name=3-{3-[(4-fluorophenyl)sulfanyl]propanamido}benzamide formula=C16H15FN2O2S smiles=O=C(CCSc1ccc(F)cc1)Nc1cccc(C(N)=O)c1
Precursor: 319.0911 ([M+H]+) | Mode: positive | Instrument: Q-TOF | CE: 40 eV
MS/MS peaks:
peakList <- data.frame(mz = c(77.039, 83.030, 92.050, 94.066, 103.018, 109.046, 120.045, 126.091, 127.002, 137.071, 141.017, 146.024, 153.018, 155.033, 163.050),
  h = c(7, 3, 8, 100, 5, 3, 23, 3, 89, 52, 38, 12, 7, 22, 4))
CCS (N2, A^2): 172.8
